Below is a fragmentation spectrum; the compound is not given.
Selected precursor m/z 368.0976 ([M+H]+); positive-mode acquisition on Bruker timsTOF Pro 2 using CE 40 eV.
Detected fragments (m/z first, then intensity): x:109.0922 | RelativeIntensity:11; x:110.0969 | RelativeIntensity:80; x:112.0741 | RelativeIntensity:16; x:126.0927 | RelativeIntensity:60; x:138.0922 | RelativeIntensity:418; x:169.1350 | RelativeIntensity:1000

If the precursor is [M+H]+, then M = 368.0976 - 1.0073 = 367.0903 Da.
Elemental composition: C16H22BrN3O2, +2.1 ppm, RDBE 7.
Interpreting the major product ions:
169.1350 C9H17N2O+, loss of C7H6BrNO
138.0922 C8H12NO+, loss of C8H11BrN2O
126.0927 C7H12NO+, loss of C9H11BrN2O
110.0969 C7H12N+, loss of C9H11BrN2O2
Q: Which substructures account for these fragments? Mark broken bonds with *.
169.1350 *C(C)N1CCC(C(=O)NC)CC1
126.0927 *CCC(CC*)C(=O)NC
110.0969 *C1CCN(C(*)C)CC1
Result: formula C16H22BrN3O2, SMILES CNC(=O)C1CCN(C(C)C(=O)Nc2cccc(Br)c2)CC1
Stereochemical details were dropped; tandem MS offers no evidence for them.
